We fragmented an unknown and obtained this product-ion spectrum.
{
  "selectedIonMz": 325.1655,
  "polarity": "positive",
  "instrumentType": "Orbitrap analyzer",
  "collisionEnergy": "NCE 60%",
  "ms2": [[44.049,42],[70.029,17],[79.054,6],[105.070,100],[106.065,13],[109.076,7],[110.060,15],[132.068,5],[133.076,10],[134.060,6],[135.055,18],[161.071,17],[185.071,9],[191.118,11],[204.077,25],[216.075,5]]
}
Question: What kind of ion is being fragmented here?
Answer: [M+H]+
Question: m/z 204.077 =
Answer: C10H10N3O2+
Question: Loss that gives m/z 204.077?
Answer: C8H11N
Question: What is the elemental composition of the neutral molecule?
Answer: C18H20N4O2
Question: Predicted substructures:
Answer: urea; benzene ring; furan; pyrazole
Question: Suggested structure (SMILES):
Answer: O=C(NCCc1ccccc1)NCCn1cc(-c2ccco2)cn1
